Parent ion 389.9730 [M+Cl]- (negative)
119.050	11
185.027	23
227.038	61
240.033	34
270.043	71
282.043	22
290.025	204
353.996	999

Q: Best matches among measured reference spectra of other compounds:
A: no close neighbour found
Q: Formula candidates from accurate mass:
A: C13H16Cl2FNOS2 (+0.4 ppm), C11H15ClNO6PS (-2.9 ppm), C12H15Cl2NO5S (-3.4 ppm), C11H12ClFNO7P (+3.4 ppm); 64 CHNOPSFCl formulas within 5 ppm
Q: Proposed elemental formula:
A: C12H15Cl2NO5S
Q: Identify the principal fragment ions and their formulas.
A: 353.996 C12H14Cl2NO5S-, 290.025 C11H13ClNO4S-, 270.043 C11H12NO5S-, 240.033 C10H10NO4S-, 227.038 C10H11O4S-
Q: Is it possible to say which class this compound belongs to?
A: Benzenoids > Benzene and substituted derivatives > Benzenesulfonyl compounds
Q: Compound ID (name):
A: thiamphenicol
Q: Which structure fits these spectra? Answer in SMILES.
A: CS(=O)(=O)c1ccc(C(O)C(CO)NC(=O)C(Cl)Cl)cc1
Q: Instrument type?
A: Orbitrap ID-X
Q: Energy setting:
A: 20% (normalized)
